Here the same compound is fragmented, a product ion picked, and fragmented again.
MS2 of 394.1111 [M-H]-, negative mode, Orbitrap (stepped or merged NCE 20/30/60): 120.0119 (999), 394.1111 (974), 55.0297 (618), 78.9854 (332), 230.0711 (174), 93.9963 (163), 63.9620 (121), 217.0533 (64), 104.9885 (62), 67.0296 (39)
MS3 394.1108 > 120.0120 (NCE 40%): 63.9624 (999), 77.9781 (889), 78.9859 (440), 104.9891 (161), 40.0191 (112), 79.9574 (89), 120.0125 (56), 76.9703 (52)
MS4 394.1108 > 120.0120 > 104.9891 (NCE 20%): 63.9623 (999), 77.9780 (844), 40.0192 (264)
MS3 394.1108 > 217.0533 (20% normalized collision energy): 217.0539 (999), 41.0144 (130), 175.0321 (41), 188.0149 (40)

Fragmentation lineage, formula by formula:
C17H21ClN5O2S- -(C14H15ClN4)-> C3H6NO2S- -(CH3)-> C2H3NO2S-
Elemental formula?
C17H22ClN5O2S
Compound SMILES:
c1c(Cl)cccc1C1=CCN(c2nnc(C(C)NS(C)(=O)=O)n2C)CC1
